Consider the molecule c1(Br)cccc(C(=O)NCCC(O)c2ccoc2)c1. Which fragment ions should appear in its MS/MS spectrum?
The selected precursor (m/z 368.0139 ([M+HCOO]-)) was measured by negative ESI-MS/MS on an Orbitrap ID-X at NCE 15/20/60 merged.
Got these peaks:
322.0061/1.00, 78.9182/0.55 "Br-", 44.9976/0.26, 197.9545/0.21, 41.9980/0.13 "CNO-", 67.0183/0.03 "C4H3O-", 109.0289/0.03 "C6H5O2-"
